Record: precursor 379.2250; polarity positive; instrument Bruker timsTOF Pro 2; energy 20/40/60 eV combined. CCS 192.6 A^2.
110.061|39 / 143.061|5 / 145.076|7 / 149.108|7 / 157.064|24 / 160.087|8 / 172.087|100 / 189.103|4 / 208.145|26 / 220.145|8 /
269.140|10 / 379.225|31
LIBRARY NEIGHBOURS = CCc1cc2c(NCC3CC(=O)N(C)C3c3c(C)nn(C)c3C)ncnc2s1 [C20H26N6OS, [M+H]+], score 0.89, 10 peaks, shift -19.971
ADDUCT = [M+H]+
FORMULA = C21H26N6O
FRAGMENTS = 269.140 C15H17N4O+; 220.145 C12H18N3O+; 208.145 C11H18N3O+; 172.087 C10H10N3+; 110.061 C6H8NO+
GROUPS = lactam; benzene ring; pyrazole; pyrimidine
SMILES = Cc1nn(C)c(C)c1C1C(CNc2ncnc3c(C)cccc23)CC(=O)N1C
